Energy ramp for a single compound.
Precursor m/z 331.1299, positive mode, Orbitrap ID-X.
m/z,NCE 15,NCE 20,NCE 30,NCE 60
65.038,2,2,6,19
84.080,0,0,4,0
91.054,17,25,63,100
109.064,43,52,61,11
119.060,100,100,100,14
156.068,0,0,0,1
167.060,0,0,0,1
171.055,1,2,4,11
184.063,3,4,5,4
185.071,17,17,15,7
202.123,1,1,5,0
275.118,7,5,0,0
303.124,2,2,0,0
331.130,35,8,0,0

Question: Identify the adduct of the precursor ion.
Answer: [M+H]+
Question: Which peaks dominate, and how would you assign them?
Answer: 171.055 C10H7N2O+; 91.054 C7H7+
Question: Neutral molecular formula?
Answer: C18H14N6O
Question: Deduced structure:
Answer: Cc1ccc(-n2nnc(C(=O)Nc3cccc4ncccc34)n2)cc1
